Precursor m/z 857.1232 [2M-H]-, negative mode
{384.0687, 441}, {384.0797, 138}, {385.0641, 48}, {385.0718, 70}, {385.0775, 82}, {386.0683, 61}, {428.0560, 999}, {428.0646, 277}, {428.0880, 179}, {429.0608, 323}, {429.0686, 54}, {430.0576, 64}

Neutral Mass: 429.0647
Formula: C21H17Cl2N3O3
Instrument: Bruker timsTOF Pro 2
Collision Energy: 40 eV
Ccs: 270.2
